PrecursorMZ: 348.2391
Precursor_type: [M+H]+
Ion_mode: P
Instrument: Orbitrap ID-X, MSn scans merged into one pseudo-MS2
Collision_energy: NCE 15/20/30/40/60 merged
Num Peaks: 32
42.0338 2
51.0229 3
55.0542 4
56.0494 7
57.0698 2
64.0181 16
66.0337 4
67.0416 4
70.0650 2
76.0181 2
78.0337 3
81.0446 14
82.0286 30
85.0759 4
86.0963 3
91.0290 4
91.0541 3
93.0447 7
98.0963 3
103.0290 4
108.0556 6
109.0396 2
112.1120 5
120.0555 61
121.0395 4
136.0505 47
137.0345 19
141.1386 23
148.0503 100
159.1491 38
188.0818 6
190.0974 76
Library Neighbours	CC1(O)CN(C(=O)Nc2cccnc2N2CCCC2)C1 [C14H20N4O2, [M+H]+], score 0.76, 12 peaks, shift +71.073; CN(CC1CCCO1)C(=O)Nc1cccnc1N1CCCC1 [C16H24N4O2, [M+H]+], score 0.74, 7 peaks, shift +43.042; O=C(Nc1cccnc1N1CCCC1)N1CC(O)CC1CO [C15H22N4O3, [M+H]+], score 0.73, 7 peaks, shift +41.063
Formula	C18H29N5O2
Precursor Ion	C18H30N5O2+
Fragments	190.0974 C10H12N3O+; 159.1491 C8H19N2O+; 148.0503 C7H6N3O+; 141.1386 C8H17N2+; 136.0505 C6H6N3O+; 120.0555 C6H6N3+; 82.0286 C4H4NO+; 64.0181 C4H2N+
Groups	alcohol, tertiary amine, urea, pyridine, piperazine, pyrrolidine
Smiles	CC(C)(O)CN1CCN(C(=O)Nc2cccnc2N2CCCC2)CC1
